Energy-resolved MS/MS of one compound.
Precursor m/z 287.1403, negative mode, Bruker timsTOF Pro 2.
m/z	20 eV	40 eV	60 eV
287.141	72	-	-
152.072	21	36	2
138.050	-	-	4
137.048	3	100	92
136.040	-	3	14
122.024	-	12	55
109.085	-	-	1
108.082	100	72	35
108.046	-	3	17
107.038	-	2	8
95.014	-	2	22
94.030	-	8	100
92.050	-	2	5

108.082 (C7H10N-) is most intense at low collision energy but is overtaken by 94.030 (C5H4NO-) at high collision energy.
adduct: [M-H]-
formula: C16H20N2O3
smiles: COc1cc(NC(=O)c2cc[nH]c2C(C)C)cc(OC)c1
